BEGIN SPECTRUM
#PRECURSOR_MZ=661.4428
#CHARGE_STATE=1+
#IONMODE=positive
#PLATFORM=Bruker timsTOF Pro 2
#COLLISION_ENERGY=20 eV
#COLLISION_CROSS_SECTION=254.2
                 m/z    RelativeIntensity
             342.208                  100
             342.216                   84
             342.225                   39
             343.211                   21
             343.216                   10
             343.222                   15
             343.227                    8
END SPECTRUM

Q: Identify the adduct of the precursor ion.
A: [2M+Na]+
Q: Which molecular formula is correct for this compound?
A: C18H29N3O2
